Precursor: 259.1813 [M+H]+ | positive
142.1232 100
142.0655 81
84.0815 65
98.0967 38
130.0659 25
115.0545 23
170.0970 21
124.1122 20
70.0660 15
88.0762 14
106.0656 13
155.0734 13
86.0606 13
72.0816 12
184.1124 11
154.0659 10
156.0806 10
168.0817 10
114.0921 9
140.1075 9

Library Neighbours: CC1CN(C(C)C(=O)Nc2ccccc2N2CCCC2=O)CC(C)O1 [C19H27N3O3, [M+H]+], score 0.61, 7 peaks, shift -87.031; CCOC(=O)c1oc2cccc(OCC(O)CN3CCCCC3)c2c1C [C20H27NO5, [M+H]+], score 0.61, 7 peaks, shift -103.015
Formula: C16H22N2O
Precursor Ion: C16H23N2O+
Fragments: 170.0970 C12H12N+, 142.1232 C8H16NO+, 142.0655 C10H8N+, 130.0659 C9H8N+, 124.1122 C8H14N+, 115.0545 C9H7+, 98.0967 C6H12N+, 84.0815 C5H10N+
Smiles: CC(O)CN1CCC(c2c[nH]c3ccccc23)CC1
Instrument: Bruker timsTOF Pro 2
Collision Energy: 40 eV
Ccs: 165.7
